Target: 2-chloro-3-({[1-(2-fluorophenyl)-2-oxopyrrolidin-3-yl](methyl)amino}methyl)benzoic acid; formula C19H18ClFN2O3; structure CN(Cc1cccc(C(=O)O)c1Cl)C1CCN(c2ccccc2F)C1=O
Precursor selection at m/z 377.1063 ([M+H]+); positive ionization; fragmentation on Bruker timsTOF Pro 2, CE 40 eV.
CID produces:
105.0340 7.3 (C7H5O+)
124.0567 19.0 (C7H7FN+)
133.0293 29.4
138.0726 4.7 (C8H9FN+)
153.0111 5.8
169.0060 100.0
179.0981 3.0 (C10H12FN2+)
207.0938 4.6
226.0625 7.6 (C11H13ClNO2+)
292.0537 2.7
Collision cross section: 186.9
